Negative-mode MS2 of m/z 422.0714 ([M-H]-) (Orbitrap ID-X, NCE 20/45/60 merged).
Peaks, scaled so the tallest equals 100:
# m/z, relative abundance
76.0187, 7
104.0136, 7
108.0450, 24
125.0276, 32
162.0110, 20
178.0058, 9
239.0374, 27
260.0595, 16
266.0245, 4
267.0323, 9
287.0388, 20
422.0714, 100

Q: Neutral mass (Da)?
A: 423.0786
Q: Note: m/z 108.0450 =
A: C6H6NO-
Q: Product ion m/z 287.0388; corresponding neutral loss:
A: C7H5NO2
Q: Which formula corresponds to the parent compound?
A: C22H15ClFN3O3
Q: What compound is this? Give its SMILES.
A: Cc1ccc(C(=O)Nc2ccc(Oc3ccnc4cc(Cl)ccc34)c(F)c2)c(=O)[nH]1
Q: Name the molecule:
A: N-{4-[(7-chloroquinolin-4-yl)oxy]-3-fluorophenyl}-6-methyl-2-oxo-1,2-dihydropyridine-3-carboxamide
